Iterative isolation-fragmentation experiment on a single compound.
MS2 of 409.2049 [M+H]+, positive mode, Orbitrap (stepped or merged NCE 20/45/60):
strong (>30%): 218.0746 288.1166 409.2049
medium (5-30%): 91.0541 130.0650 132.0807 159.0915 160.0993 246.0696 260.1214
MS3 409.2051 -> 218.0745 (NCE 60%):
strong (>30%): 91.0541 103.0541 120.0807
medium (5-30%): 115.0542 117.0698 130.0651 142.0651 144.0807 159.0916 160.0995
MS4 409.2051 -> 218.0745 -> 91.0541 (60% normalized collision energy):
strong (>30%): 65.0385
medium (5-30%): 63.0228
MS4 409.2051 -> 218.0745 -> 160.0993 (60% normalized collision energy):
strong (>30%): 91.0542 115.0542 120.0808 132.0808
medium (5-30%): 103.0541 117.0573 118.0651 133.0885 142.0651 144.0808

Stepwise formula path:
C23H29N4OS+ -(C12H17NO)-> C11H12N3S+ -(C4H5N3S)-> C7H7+
1. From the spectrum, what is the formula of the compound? C23H28N4OS
2. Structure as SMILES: CCCn1c(CCc2ccccc2)nnc1SCC(=O)Nc1c(C)cccc1C
